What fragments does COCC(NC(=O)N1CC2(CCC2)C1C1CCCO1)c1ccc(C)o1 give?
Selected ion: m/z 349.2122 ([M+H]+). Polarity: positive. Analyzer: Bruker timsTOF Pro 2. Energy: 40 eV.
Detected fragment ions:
intense (over 30%): 81.071 [C6H9+]; 97.065 [C6H9O+]; 109.065 [C7H9O+]; 139.076 [C8H11O2+]; 151.112 [C10H15O+]; 168.139 [C10H18NO+] | moderate (5 to 30%): 71.050 [C4H7O+]; 79.055 [C6H7+]; 105.070 [C8H9+]; 111.081 [C7H11O+]; 150.128 [C10H16N+]; 194.118 [C11H16NO2+]
Ion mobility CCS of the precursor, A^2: 182.6
